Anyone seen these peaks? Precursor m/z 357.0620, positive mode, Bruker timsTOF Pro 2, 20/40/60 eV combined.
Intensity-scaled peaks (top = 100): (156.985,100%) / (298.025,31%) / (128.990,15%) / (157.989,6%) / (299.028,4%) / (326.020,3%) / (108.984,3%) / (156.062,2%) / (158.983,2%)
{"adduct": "[M+H]+", "formula": "C16H12ClF3N2O2", "precursor_ion": "C16H13ClF3N2O2+", "fragments": "326.020 C15H8ClF3NO2+, 298.025 C14H8ClF3NO+, 156.985 C7H3ClFO+", "smiles": "CNC(=O)C(NC(=O)c1ccc(Cl)cc1F)c1ccc(F)c(F)c1"}
